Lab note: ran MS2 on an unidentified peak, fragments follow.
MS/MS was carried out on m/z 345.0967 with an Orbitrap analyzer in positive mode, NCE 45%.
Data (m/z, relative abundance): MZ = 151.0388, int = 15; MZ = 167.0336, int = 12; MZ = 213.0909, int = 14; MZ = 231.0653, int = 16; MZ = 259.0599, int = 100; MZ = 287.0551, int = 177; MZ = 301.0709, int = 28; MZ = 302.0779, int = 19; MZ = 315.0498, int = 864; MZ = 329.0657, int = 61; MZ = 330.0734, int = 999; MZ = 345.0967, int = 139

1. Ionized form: [M+H]+
2. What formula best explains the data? C18H16O7
3. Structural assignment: COc1cc(O)c2c(=O)c(OC)c(-c3ccc(OC)c(O)c3)oc2c1
4. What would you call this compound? Ayanin
5. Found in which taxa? Melicope semecarpifolia, Kaempferia parviflora, Heliotropium chenopodiaceum, Distemonanthus benthamianus, among others
